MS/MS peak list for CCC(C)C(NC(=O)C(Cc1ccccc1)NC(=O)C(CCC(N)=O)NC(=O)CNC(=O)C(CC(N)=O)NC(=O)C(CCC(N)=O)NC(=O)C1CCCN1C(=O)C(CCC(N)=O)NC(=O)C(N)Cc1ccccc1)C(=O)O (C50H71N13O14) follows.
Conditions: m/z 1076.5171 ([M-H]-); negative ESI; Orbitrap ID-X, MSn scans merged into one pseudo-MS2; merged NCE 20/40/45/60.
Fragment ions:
41.998 = 49 "CNO-"; 127.051 = 51; 130.087 = 81 "C6H12NO2-"; 153.030 = 43; 170.057 = 52; 170.093 = 36; 241.130 = 100; 257.092 = 53 "C14H13N2O3-"
